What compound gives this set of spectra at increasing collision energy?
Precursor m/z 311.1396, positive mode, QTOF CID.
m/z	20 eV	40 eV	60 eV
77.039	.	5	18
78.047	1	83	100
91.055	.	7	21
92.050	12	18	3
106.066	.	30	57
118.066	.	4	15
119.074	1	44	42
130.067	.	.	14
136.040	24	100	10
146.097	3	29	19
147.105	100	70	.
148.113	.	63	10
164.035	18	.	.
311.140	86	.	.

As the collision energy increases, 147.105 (C10H13N+) gives way to 78.047 (C6H6+) as the dominant ion.
{"adduct": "[M+H]+", "fragments": "164.035 C8H6NO3+, 148.113 C10H14N+, 147.105 C10H13N+, 146.097 C10H12N+, 136.040 C7H6NO2+, 130.067 C9H8N+, 119.074 C8H9N+, 118.066 C8H8N+", "formula": "C18H18N2O3", "smiles": "c1cc2c(c(NC(=O)Cc3ccccc3[N+](=O)[O-])c1)CCCC2"}
